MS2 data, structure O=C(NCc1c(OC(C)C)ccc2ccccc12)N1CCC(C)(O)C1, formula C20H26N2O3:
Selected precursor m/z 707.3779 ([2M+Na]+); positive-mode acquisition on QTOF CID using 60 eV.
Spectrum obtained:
strong (>30%): 365.1840 [C20H26N2NaO3+]
medium (5-30%): 167.0800 [C6H12N2NaO2+] 179.0473 [C11H8NaO+] 323.1373 [C17H20N2NaO3+]
Collision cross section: 251.5
